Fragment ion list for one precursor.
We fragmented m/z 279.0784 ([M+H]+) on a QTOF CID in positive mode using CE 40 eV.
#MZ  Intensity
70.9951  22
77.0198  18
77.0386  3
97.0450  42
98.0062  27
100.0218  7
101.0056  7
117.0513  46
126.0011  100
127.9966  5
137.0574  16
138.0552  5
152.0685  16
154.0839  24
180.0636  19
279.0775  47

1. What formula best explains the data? C11H13F3N2OS
2. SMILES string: Cc1ncsc1C(=O)N1CCCC(C(F)(F)F)C1
